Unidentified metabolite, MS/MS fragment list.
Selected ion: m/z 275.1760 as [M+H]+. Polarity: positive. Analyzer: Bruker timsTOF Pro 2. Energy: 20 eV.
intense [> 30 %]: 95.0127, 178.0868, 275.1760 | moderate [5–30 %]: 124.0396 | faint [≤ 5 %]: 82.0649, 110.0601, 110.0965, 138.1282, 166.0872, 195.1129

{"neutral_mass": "274.1681", "precursor_ion": "C16H23N2O2+", "fragments": "178.0868 C10H12NO2+, 124.0396 C6H6NO2+, 95.0127 C5H3O2+", "formula": "C16H22N2O2", "rdbe": "7", "groups": "amide; secondary amine; piperidine; furan; alkyne", "smiles": "C#CC(CCC)NC1CCN(C(=O)c2ccoc2)CC1"}
